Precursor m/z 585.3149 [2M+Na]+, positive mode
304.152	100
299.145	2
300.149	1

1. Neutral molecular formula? C15H23NO4
2. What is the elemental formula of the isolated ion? C30H46N2NaO8+
3. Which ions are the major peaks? 304.152 C15H23NNaO4+
4. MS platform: Bruker timsTOF Pro 2
5. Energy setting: 20 eV
6. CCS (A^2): 242.9
